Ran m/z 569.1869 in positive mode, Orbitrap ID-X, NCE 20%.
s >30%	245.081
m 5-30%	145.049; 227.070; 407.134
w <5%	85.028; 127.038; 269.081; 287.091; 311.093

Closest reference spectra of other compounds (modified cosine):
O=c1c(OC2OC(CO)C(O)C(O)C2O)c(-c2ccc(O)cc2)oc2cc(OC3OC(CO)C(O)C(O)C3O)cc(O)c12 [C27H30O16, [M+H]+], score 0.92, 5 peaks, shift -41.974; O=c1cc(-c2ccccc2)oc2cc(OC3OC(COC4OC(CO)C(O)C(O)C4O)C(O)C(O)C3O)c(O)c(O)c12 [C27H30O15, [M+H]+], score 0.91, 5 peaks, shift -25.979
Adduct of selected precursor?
[M+H]+
What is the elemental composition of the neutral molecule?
C26H32O14
Which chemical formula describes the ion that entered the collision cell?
C26H33O14+
Major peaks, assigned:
407.134 C20H23O9+, 245.081 C14H13O4+, 227.070 C14H11O3+, 145.049 C6H9O4+, 85.028 C4H5O2+
Chemical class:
Phenylpropanoids and polyketides > Stilbenes > Stilbene glycosides
How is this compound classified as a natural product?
Shikimates and Phenylpropanoids > Stilbenoids
Enter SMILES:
OCC1OC(Oc2cc(O)cc(C=Cc3ccc(OC4OC(CO)C(O)C(O)C4O)cc3O)c2)C(O)C(O)C1O
Identify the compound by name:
Mulberroside A
Literature-reported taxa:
Morus alba, Morus nigra and 1 more
